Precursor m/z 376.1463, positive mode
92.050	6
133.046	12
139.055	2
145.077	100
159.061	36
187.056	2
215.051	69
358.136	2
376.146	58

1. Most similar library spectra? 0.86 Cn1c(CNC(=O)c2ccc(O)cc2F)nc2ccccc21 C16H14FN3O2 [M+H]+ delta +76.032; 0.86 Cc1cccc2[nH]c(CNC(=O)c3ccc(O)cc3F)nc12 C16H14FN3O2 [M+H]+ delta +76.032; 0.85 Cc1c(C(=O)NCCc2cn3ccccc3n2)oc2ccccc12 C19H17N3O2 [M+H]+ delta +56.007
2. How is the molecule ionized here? [M+H]+
3. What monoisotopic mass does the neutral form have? 375.1383
4. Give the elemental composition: C22H18FN3O2
5. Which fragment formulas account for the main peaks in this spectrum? 215.051 C13H8FO2+, 159.061 C11H8F+
6. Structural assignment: O=C(NCCc1nc2ccccc2[nH]1)c1ccc(Oc2ccc(F)cc2)cc1
7. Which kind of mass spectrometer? Bruker timsTOF Pro 2
8. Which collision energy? stepped 20/40/60 eV
9. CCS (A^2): 199.3
